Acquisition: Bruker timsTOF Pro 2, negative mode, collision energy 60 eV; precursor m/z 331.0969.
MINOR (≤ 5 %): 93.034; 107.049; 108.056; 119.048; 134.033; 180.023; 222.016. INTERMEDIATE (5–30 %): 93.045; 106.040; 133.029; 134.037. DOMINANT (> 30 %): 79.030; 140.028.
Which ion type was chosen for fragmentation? [M-H]-
Molecular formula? C16H17ClN4O2
Deduced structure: CCN(CC(=O)Nc1cc(Cl)ccc1C)C(=O)c1cnccn1
